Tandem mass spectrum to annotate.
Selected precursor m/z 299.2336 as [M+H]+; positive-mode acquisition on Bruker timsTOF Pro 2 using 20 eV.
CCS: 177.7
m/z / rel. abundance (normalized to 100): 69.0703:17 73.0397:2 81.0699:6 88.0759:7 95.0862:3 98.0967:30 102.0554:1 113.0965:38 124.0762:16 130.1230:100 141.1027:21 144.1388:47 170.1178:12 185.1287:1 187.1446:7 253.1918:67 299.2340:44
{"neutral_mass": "298.2256", "precursor_ion": "C16H31N2O3+", "fragments": "253.1918 C14H25N2O2+, 144.1388 C8H18NO+, 130.1230 C7H16NO+", "neutral_losses": "C2H6O (ethanol) to 253.1918", "formula": "C16H30N2O3", "rdbe": "3", "groups": "urea", "smiles": "CCOC1CC(CCNC(=O)NC2CC(C)OC(C)C2)C1"}
